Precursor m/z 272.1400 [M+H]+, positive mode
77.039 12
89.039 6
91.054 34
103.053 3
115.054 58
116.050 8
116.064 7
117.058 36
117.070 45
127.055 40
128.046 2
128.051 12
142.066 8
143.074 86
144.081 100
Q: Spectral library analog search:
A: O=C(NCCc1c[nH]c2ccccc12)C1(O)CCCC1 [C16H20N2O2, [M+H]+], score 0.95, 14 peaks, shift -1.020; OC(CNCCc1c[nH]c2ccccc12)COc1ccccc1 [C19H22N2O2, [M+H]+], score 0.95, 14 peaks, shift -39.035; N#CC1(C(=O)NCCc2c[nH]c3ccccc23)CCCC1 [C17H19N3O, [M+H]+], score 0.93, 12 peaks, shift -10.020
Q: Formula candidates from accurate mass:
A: C15H17N3O2 (+2.4 ppm), C14H22ClNO2 (-4.4 ppm), C12H21ClF3N (+4.7 ppm), C10H18ClN7 (+5.5 ppm); 18 CHNOPSFCl formulas within 10 ppm
Q: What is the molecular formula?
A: C15H17N3O2
Q: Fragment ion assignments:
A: 144.081 C10H10N+, 143.074 C10H9N+, 115.054 C9H7+
Q: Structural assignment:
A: CCC1NC(=O)N(CCc2cc3ccccc3[nH]2)C1=O
Q: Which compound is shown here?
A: (5S)-5-ethyl-3-[2-(1H-indol-2-yl)ethyl]imidazolidine-2,4-dione
Q: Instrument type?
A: Bruker timsTOF Pro 2
Q: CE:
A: 60 eV
Q: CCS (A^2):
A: 162.4
